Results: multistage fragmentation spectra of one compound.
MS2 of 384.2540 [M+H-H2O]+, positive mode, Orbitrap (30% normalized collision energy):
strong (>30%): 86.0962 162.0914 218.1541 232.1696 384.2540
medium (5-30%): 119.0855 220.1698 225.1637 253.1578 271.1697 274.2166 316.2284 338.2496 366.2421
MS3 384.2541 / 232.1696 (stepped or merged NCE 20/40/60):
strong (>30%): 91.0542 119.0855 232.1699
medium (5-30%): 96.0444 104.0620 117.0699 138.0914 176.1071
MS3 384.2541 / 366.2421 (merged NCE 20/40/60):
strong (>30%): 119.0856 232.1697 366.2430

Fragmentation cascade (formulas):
C24H34NO3+, minus H2O gives C24H32NO2+
1. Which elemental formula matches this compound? C24H35NO4
2. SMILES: CC1=CC2C=C(C)C(C)C3C(CC(C)C)NC(=O)C23OC(=O)C=CCC(O)CC1
